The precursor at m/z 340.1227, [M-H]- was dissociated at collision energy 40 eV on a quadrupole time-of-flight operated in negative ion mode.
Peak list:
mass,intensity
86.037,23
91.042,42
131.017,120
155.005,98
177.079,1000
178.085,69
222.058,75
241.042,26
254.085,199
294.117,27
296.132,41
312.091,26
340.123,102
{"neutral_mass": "341.1297", "precursor_ion": "C16H22NO5S-", "fragments": "254.085 C12H16NO3S-; 222.058 C11H12NO2S-; 177.079 C10H11NO2-; 155.005 C6H5NO2S-; 131.017 C5H7O2S-", "formula": "C16H23NO5S", "rdbe": "6", "groups": "carboxylic acid; methoxy; aniline nitrogen; sulfonamide; benzene ring", "smiles": "COC1(CS(=O)(=O)Nc2ccc(C(C)(C)C(=O)O)cc2)CCC1"}
